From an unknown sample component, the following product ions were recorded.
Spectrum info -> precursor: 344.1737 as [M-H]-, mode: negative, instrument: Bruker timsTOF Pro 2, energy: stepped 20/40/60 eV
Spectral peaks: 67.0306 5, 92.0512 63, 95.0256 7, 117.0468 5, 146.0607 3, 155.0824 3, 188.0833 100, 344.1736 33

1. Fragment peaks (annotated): 188.0833 C10H10N3O-, 117.0468 C7H5N2-, 95.0256 C4H3N2O-, 92.0512 C6H6N-, 67.0306 C3H3N2-
2. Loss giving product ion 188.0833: C7H12N2O2
3. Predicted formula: C17H23N5O3
4. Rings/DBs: 9
5. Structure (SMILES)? CC1NC(C(=O)NCC(=O)NC(C)(C)C)=NN(c2ccccc2)C1=O
